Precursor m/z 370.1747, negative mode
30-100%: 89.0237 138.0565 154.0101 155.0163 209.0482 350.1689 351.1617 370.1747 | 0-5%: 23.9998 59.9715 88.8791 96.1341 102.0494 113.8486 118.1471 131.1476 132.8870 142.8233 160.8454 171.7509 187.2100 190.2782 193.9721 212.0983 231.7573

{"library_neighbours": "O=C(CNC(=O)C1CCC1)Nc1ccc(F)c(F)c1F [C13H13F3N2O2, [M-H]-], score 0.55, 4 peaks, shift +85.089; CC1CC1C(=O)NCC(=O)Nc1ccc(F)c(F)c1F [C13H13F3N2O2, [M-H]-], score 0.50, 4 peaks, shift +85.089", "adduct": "[M-H]-", "formula": "C18H24F3N3O2", "precursor_ion": "C18H23F3N3O2-", "fragments": "350.1689 C18H22F2N3O2-; 23.9998 C2-", "neutral_losses": "FH (hydrogen fluoride) to 350.1689", "smiles": "CCCNC(=O)C1CCN(C(C)C(=O)Nc2ccc(F)c(F)c2F)CC1", "instrument": "Bruker timsTOF Pro 2", "collision_energy": "stepped 20/40/60 eV", "ccs": "195.5"}
